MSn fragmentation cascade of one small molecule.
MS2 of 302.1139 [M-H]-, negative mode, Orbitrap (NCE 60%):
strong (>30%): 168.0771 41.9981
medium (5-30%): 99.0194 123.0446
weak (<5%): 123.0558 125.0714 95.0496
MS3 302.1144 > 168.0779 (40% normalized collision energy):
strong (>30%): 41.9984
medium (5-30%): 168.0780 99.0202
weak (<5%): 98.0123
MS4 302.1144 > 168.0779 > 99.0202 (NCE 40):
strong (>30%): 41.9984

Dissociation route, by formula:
C15H16N3O4- -(C8H6O2)-> C7H10N3O2- -(C4H7N)-> C3H3N2O2-
{"formula": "C15H17N3O4", "smiles": "C1(=O)NC(=O)NC12CCCN(C(=O)Cc1ccc(O)cc1)C2"}
